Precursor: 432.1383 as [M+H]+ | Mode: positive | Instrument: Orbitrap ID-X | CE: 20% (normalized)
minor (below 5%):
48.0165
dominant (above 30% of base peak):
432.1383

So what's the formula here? C21H22FN3O4S
